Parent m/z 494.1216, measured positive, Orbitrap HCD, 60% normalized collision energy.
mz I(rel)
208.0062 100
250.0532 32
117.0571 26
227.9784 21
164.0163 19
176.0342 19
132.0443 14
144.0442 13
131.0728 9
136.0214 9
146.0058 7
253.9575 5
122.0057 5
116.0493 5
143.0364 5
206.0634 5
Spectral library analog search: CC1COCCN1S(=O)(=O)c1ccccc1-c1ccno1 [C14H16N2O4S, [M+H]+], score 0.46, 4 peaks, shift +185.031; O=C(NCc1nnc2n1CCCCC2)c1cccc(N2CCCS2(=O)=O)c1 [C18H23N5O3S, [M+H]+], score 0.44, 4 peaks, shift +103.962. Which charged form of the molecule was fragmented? [M+H]+. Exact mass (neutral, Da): 493.1141. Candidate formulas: C22H24FN3O5S2 (+0.4 ppm), C24H19N3O9 (+4.4 ppm), C18H24FN3O10S (-4.7 ppm); 204 CHNOPSFCl formulas within 5 ppm. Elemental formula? C22H24FN3O5S2. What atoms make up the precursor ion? C22H25FN3O5S2+. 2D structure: CCCS(=O)(=O)c1c(S(=O)(=O)CCC)c2ccccn2c1C(=O)NN=Cc1cccc(F)c1.
